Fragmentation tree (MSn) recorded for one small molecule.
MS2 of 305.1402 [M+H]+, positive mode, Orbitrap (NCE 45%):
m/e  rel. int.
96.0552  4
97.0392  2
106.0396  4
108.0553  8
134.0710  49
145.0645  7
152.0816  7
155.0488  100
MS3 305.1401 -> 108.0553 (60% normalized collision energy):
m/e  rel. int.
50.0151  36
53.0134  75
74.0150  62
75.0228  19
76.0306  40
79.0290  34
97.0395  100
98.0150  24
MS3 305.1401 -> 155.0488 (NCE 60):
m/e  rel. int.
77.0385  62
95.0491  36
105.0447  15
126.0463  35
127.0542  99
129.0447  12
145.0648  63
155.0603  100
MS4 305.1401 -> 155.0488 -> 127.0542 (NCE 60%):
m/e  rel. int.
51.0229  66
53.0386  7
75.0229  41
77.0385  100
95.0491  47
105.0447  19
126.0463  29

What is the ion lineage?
C18H17N4O+ -(C13H11NO)-> C5H6N3+
C18H17N4O+ -(C7H10N4)-> C11H7O+ -(CO)-> C10H7+
1. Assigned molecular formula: C18H16N4O
2. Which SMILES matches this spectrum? O=C(c1cccc2ccccc12)N1CC(Nc2ncccn2)C1
